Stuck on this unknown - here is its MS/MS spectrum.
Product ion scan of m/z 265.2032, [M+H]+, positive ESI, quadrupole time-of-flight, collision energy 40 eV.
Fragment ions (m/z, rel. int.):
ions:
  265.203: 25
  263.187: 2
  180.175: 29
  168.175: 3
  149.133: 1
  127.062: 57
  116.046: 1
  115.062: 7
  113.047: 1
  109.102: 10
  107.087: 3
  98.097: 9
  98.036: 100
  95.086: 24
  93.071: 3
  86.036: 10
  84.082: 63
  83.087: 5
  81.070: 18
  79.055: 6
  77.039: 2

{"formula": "C14H24N4O", "smiles": "O=c1nc(CN2CCCC2CCC2CCCC2)[nH][nH]1"}
